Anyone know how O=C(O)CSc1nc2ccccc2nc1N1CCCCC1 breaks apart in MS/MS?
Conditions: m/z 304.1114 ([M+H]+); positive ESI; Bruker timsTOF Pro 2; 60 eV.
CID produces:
strong (>30%): 102.0347 129.0454 [C8H5N2+] 184.0879 [C11H10N3+]
medium (5-30%): 118.0541 131.0614 [C8H7N2+] 134.0065 143.0616 144.0632 157.0769 161.0174 [C8H5N2S+] 170.0729 [C10H8N3+] 182.0737 183.0814 188.0295 [C9H6N3S+] 189.0382 202.0444 [C10H8N3S+]
Collision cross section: 167.9
